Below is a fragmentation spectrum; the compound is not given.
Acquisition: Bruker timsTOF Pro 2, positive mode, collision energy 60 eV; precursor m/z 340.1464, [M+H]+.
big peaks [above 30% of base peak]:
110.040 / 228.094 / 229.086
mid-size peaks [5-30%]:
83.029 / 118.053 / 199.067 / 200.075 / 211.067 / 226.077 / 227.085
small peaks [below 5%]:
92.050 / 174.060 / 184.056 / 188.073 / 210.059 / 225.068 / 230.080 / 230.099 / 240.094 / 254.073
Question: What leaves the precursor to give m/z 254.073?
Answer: C5H10O
Question: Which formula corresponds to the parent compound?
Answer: C19H18FN3O2
Question: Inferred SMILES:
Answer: Fc1ccc2[nH]c(-c3ccc(NC(=O)C4CCOCC4)cc3)nc2c1
